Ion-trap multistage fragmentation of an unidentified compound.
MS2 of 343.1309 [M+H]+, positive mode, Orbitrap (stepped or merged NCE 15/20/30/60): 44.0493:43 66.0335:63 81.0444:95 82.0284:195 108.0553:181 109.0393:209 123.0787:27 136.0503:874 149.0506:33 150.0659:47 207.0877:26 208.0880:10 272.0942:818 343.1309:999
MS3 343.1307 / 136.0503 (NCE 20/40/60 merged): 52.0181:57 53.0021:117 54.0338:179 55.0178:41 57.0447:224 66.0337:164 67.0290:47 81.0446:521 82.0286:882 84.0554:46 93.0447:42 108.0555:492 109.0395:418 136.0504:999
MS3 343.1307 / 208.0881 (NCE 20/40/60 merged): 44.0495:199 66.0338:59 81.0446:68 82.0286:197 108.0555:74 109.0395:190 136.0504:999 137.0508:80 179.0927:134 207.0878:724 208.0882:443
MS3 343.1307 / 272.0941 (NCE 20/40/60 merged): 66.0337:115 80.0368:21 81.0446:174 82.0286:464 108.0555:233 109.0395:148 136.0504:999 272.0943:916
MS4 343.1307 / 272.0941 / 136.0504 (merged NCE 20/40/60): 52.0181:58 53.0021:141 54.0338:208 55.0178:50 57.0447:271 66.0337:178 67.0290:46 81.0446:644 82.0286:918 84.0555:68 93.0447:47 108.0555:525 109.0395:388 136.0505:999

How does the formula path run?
C16H16FN6O2+, minus C3H5NO gives C13H11FN5O+
Question: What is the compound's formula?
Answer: C16H15FN6O2
Question: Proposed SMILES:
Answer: CNC(=O)CN(C)c1ncncc1-c1nc(-c2ccccc2F)no1
